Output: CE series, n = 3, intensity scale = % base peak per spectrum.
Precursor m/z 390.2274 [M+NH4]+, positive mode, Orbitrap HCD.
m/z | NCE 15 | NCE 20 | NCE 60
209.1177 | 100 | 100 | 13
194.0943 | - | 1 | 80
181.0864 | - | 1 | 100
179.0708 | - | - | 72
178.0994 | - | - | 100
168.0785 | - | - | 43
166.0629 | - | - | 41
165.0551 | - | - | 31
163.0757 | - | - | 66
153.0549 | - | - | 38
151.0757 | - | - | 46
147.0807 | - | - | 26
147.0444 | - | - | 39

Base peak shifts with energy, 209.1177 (C12H17O3+) first, then 181.0864 (C10H13O3+) at the top of the ramp.
From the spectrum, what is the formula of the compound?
C22H28O5
Class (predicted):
Benzene and substituted derivatives / Phenylpropanes
What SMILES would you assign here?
C=CCc1ccc(OC(C)Cc2cc(OC)c(OC)c(OC)c2)c(OC)c1
